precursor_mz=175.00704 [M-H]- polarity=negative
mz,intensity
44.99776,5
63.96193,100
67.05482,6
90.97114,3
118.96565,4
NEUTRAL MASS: 176.0143
FORMULA: C6H8O4S
PRECURSOR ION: C6H7O4S-
SMILES: O=C(O)C1C2CS(=O)(=O)CC21
INSTRUMENT: Orbitrap ID-X
COLLISION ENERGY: 60% (normalized)
